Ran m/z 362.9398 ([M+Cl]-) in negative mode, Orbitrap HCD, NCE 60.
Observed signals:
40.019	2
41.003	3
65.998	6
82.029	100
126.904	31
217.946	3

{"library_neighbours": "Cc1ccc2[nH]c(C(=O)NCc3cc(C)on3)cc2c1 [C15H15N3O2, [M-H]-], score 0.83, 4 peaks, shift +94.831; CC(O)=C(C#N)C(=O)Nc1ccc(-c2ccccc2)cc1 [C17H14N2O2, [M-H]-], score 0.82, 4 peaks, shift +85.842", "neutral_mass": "327.9709", "formula": "C11H9IN2O2", "precursor_ion": "C11H9ClIN2O2-", "rdbe": "8", "smiles": "Cc1oncc1C(=O)Nc1ccc(I)cc1"}
